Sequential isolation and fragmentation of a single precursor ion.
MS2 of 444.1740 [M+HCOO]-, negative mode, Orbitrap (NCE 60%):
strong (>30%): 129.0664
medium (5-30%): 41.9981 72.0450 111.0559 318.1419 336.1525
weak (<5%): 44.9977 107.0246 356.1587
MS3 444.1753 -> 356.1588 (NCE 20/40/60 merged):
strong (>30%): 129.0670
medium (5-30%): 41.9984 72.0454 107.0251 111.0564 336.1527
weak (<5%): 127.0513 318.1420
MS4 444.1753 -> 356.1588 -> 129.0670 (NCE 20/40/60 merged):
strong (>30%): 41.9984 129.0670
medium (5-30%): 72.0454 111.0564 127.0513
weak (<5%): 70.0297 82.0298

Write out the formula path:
C20H25F3N3O5- -(C3H4O3)-> C17H21F3N3O2- -(C12H12F3N)-> C5H9N2O2-
Formula: C19H24F3N3O3
Smiles: CC(=O)N1CC(O)CC1C(=O)NC1CN(CC(F)(F)F)CC1c1ccccc1
